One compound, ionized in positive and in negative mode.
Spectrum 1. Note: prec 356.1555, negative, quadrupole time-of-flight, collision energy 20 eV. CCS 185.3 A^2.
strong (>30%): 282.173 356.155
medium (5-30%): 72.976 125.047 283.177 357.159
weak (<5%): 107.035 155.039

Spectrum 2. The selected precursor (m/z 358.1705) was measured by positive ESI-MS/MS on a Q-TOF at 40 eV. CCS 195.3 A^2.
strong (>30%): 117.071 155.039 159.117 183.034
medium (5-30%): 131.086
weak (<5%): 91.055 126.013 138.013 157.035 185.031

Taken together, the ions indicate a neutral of 357.1628 from 356.1555 as [M-H]-, 357.1632 from 358.1705 as [M+H]+.
1. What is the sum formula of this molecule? C18H23N5OS
2. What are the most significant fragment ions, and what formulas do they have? from the [M+H]+ precursor, 183.034 C6H7N4OS+, 159.117 C12H15+, 155.039 C5H7N4S+, 131.086 C10H11+, 117.071 C9H9+
3. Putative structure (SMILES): CC(NC(=O)CSc1nc(N)cc(N)n1)c1ccc2c(c1)CCCC2
